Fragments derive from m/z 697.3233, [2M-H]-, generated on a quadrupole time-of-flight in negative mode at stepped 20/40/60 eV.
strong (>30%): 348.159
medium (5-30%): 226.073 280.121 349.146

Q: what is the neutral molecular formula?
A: C18H19N7O
Q: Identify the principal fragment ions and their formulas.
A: 348.159 C18H18N7O-; 280.121 C15H14N5O-; 226.073 C11H8N5O-
Q: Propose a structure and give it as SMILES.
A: CC(CNc1nc2c(cnn2-c2ccccc2)c(=O)[nH]1)Cn1ccnc1
